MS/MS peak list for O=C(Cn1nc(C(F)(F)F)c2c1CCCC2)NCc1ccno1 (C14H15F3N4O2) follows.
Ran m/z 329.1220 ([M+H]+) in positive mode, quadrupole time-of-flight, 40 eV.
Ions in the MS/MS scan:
intense [above 30% of base peak] at m/z 203.0799 [C9H10F3N2+].
moderate [5-30%] at m/z 161.0331 [C6H4F3N2+], 171.0739, 183.0738.
faint [below 5%] at m/z 82.0297, 175.0489 [C7H6F3N2+], 185.0894, 309.1168 [C14H15F2N4O2+].
